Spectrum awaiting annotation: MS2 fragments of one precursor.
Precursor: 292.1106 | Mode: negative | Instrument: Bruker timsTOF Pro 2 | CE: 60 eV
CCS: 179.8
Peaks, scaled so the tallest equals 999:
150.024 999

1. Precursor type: [M-H]-
2. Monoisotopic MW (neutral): 293.1176
3. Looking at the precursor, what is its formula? C14H15FN3O3-
4. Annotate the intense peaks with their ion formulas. 150.024 C7H3FN2O-
5. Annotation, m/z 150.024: C7H3FN2O-
6. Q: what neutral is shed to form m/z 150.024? C7H12NO2
7. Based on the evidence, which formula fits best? C14H16FN3O3
8. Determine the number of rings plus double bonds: 8
9. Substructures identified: lactam; alcohol; benzene ring; aryl fluoride
10. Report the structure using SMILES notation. O=C1C(Nc2nc3cc(F)ccc3o2)CCCN1CCO
11. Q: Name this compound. 3-[(5-fluoro-1,3-benzoxazol-2-yl)amino]-1-(2-hydroxyethyl)piperidin-2-one
